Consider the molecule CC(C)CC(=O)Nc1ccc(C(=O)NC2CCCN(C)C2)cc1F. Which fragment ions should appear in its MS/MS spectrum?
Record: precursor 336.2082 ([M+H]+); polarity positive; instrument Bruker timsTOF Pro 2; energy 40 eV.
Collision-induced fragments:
s, above 30% of base peak: 138.036 [C7H5FNO+] / 98.097 [C6H12N+]. m, 5-30%: 221.109 [C12H14FN2O+]. w, below 5%: 305.167 [C17H22FN2O2+] / 222.093 [C12H13FNO2+] / 110.041 [C6H5FN+] / 70.066 [C4H8N+].
CCS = 197.9
